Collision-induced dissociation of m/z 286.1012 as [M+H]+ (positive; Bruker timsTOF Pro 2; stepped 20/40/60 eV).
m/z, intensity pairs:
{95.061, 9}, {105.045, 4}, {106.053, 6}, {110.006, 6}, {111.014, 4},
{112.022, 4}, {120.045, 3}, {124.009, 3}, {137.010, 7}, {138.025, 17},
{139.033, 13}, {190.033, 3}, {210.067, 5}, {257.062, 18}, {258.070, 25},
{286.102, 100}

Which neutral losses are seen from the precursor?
C2H4 (ethylene) to 258.070
What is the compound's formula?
C15H15N3OS
Double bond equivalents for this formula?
10
Functional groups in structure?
benzene ring, pyrazole, thiazole
Predicted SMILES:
CCOc1ccccc1-c1nc(-c2cnn(C)c2)cs1
